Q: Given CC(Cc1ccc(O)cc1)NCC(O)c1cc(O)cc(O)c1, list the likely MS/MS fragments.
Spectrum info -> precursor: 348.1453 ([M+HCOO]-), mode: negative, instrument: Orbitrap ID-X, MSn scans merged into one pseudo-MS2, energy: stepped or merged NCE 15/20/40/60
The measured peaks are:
41.0031(2) = C2HO-
69.0344(10) = C4H5O-
93.0344(3) = C6H5O-
95.0501(14) = C6H7O-
97.0293(22)
109.0293(4) = C6H5O2-
110.0246(3)
137.0242(10) = C7H5O3-
138.0321(25) = C7H6O3-
139.0399(35) = C7H7O3-
168.0664(4) = C8H10NO3-
302.1384(100) = C17H20NO4-
